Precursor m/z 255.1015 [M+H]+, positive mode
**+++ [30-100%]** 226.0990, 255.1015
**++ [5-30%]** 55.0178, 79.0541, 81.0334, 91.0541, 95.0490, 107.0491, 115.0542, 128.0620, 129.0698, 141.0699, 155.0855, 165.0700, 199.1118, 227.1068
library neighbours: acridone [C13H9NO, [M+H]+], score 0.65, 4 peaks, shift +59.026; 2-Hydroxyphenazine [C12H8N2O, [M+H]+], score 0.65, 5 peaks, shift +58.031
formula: C16H14O3
fragments: 227.1068 C15H15O2+; 226.0990 C15H14O2+; 128.0620 C10H8+; 81.0334 C5H5O+; 79.0541 C6H7+
rdbe: 10
groups: ketone; furan
smiles: O=C1C(=Cc2ccco2)CCCC1=Cc1ccco1
instrument: Orbitrap ID-X, MSn scans merged into one pseudo-MS2
collision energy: NCE 20/30/40/60 merged
